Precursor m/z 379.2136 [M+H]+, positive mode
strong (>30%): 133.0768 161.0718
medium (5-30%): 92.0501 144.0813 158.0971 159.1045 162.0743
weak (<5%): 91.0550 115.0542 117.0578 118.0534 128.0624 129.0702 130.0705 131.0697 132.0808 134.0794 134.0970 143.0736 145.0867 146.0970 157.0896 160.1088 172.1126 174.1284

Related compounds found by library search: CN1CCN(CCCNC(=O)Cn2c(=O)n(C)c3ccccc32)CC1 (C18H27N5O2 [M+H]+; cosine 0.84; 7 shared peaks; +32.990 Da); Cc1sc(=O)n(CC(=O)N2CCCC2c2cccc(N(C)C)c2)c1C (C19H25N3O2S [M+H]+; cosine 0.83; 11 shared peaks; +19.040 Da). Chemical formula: C22H26N4O2. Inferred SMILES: CN(C)c1cccc(C2CCCN2C(=O)Cn2c(=O)n(C)c3ccccc32)c1. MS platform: Bruker timsTOF Pro 2. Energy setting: 60 eV. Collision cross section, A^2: 187.8.
